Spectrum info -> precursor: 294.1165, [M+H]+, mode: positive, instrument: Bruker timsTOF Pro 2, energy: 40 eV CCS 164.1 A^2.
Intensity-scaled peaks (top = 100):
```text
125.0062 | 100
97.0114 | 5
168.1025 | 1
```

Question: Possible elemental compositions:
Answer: C15H19NO3S (+2.2 ppm), C7H15F4N5O3 (-6.4 ppm), C10H19F4NO2S (+6.7 ppm), C12H23NO3S2 (-9.3 ppm); 25 CHNOPSFCl formulas within 10 ppm
Question: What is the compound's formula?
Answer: C15H19NO3S
Question: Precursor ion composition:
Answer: C15H20NO3S+
Question: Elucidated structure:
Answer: COC(=O)C1C2CCCC2CN1C(=O)c1sccc1C
